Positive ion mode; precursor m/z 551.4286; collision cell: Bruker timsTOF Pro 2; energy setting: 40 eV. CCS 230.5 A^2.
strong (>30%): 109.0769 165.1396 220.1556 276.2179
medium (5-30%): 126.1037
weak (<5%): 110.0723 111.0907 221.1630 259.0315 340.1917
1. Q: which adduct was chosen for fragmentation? [2M+H]+
2. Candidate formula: C15H25N5
3. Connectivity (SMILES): Cc1n[nH]cc1CNCc1c(C)nn(C(C)(C)C)c1C
